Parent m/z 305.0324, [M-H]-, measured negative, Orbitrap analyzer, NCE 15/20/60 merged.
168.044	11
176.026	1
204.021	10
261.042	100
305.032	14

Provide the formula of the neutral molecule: C14H11ClN2O4. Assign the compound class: Organic acids and derivatives > Carboxylic acids and derivatives > Amino acids, peptides, and analogues. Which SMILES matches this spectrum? C(NC(=O)c1ncc(-c2cccc(Cl)c2)cc1O)C(=O)O. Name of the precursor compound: Vadadustat.
